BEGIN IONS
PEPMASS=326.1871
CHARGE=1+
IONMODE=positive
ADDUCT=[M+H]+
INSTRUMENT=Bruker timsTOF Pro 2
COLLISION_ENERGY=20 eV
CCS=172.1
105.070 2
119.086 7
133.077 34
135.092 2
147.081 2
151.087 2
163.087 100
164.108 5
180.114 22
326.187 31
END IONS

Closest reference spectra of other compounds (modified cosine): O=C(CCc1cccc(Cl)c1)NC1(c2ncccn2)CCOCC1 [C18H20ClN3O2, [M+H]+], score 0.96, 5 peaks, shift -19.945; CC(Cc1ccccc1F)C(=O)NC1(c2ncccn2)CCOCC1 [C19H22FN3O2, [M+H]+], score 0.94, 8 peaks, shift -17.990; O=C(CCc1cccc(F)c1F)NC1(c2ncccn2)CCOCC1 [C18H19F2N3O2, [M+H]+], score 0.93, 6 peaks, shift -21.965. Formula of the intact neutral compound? C19H23N3O2. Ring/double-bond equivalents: 10. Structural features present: amide; benzene ring; pyrimidine. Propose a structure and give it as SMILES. Cc1ccccc1CCC(=O)NC1(c2ncccn2)CCOCC1.
